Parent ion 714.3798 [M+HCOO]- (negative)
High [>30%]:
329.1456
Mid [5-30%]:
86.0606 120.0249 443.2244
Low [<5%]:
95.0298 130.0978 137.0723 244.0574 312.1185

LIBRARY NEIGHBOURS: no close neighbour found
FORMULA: C35H49F2N7O4
CLASS: Carboxylic acids and derivatives / Amino acids, peptides, and analogues
SMILES: CCC(CC)(NC(=O)C(C)C)C(=O)NC(CCCN=C(N)N)C(=O)NC1(C(=O)NC(c2ccc(F)cc2)c2ccc(F)cc2)CCCC1
INSTRUMENT: Orbitrap ID-X
COLLISION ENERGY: 60% (normalized)
